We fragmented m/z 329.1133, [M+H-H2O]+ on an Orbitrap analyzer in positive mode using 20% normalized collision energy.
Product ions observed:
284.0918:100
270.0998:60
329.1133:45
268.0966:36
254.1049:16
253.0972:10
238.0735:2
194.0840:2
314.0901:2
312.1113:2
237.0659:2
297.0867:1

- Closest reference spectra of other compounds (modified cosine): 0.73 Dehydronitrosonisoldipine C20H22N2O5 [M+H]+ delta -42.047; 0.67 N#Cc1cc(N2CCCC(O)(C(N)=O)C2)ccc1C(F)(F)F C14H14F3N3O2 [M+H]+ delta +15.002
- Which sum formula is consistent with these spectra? C17H18N2O6
- What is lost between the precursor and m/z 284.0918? CH3NO
- Chemical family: Hydropyridines
- In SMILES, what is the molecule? COC(=O)C1=C(C)NC(C)=C(C(=O)OC)C1c1ccccc1[N+](=O)[O-]
- Record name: nifedipine
